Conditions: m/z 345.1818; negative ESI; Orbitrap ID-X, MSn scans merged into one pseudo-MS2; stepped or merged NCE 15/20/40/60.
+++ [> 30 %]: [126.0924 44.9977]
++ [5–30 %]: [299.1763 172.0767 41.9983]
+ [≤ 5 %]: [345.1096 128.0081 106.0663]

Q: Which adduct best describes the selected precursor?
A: [M+HCOO]-
Q: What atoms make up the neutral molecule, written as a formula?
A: C18H24N2O2
Q: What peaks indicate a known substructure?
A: 41.9983 = cyanate
Q: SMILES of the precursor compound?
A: C1CCCCC1C(=O)NC1CC(=O)N(c2ccc(C)cc2)C1
